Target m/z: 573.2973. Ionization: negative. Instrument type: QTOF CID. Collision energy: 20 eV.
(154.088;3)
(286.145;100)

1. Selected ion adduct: [2M-H]-
2. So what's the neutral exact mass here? 287.1521
3. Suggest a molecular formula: C17H21NO3
4. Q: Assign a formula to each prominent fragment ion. 286.145 C17H20NO3-, 154.088 C8H12NO2-
5. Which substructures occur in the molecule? carboxylic acid; amide; benzene ring
6. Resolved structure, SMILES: Cc1ccccc1CC(=O)N1CC2(CCCC2)C1C(=O)O
